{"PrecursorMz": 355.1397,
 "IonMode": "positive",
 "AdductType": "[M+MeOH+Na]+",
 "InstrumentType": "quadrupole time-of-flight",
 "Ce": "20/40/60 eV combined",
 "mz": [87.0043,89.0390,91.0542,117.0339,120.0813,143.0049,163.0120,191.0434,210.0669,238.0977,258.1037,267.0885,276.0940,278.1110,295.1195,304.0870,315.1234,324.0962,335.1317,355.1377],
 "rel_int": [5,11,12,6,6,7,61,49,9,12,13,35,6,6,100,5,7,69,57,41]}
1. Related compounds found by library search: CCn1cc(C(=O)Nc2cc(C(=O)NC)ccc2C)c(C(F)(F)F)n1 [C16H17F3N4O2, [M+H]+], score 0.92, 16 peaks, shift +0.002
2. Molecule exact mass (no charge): 300.1256
3. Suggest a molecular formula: C12H20N4O3S
4. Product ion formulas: 295.1195 C11H20N4NaO2S+, 267.0885 C9H16N4NaO2S+, 91.0542 C7H7+
5. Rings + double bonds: 5
6. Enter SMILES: CCn1cc(S(=O)(=O)N2CC(NC3CCOC3)C2)cn1
